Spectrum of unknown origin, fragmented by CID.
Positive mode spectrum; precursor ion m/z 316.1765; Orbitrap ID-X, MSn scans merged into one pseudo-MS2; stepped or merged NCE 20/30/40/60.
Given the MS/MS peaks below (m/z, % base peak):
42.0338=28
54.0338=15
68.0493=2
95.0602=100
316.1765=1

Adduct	[M+H]+
Formula	C16H21N5O2
Smiles	C1COCCN1c1ccnc(C(=O)N(C)Cc2cnn(C)c2)c1
